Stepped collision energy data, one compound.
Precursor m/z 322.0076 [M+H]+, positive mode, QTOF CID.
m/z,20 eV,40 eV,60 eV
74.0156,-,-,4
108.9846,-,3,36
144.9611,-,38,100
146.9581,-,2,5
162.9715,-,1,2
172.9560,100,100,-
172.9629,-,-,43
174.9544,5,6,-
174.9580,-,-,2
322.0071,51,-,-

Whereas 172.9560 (C7H3Cl2O+) is the most intense fragment under gentle conditions, 144.9611 (C6H3Cl2+) prevails under harsh ones.
What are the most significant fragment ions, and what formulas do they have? 172.9560 C7H3Cl2O+, 144.9611 C6H3Cl2+, 108.9846 C6H2Cl+. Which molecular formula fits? C12H13Cl2NO3S. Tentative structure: CS(=O)(=O)C1CCN(C(=O)c2cc(Cl)cc(Cl)c2)C1.
